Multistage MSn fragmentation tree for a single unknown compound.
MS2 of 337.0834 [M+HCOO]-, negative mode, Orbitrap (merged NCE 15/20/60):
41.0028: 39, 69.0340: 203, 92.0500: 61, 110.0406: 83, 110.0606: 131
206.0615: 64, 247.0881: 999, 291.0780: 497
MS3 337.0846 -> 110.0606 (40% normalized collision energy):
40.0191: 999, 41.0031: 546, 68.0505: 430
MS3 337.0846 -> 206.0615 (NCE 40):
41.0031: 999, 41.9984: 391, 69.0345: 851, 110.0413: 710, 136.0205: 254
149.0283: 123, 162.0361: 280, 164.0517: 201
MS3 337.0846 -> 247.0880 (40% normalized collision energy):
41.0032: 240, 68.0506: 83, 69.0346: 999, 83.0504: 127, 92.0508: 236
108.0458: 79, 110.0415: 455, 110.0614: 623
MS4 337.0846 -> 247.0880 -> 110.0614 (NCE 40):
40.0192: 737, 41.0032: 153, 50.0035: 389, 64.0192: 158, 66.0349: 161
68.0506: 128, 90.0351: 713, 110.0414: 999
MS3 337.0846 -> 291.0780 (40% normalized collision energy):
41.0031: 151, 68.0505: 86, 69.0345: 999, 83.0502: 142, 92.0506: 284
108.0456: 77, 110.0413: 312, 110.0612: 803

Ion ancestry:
C15H14FN2O6- -(C9H6FNO5)-> C6H8NO-
C15H14FN2O6- -(C2H2O4)-> C13H12FN2O2- -(C7H4FNO)-> C6H8NO-
C15H14FN2O6- -(CH2O2)-> C14H12FN2O4-
Empirical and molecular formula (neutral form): C14H13FN2O4. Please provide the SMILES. Cc1noc(C)c1CC(=O)Nc1ccc(F)c(C(=O)O)c1.
